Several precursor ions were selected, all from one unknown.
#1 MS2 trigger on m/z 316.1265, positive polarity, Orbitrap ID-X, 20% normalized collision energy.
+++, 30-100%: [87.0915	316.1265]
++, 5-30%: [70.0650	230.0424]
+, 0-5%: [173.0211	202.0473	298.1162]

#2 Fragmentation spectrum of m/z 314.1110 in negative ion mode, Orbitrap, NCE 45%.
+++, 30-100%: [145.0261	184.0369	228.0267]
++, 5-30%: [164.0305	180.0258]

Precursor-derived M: 315.1192 from 316.1265 as [M+H]+; 315.1183 from 314.1110 as [M-H]-.
- what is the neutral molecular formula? C14H16F3N3O2
- Main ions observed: from the [M-H]- precursor, 184.0369 C9H5F3N-; 164.0305 C9H4F2N-; 145.0261 C7H4F3-
- Connectivity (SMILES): NC1CCN(C(=O)CNC(=O)c2cccc(C(F)(F)F)c2)C1
